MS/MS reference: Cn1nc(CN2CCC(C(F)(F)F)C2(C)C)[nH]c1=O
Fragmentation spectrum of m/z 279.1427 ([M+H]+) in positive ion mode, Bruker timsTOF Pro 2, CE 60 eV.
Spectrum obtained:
intense: 112.0515. moderate: 109.0456 / 111.0614 / 91.0550 / 128.0879 / 69.0456 / 140.0879 / 100.0526.
Ion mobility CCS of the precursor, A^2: 156.1
